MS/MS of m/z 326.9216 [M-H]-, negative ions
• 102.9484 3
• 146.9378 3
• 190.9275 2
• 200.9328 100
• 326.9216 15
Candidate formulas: C9H2FN4O3PS2 (-0.4 ppm), C8H4ClF2N2O4PS (+0.8 ppm), C12Cl2F6 (+2.3 ppm), C7ClF3N4O4S (+2.4 ppm), C12H6Cl2N2OS2 (-3.0 ppm); 25 CHNOPSFCl formulas within 5 ppm
State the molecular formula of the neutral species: C12H6Cl2N2OS2
Best-matching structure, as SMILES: O=C(Nc1nccs1)c1sc2cc(Cl)ccc2c1Cl
Instrument: Orbitrap ID-X
Which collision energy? merged NCE 20/30/60
